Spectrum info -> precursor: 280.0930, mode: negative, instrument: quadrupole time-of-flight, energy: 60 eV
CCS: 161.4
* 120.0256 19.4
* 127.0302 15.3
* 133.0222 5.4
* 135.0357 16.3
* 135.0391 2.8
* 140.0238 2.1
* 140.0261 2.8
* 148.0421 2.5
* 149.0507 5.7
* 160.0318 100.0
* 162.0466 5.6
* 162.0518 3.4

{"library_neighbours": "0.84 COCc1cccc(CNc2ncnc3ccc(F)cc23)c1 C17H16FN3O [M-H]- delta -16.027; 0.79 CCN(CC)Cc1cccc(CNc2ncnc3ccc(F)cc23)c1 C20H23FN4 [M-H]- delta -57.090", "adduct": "[M-H]-", "formula": "C13H16FN3OS", "smiles": "CSCC(C)(O)CNc1ncnc2ccc(F)cc12"}
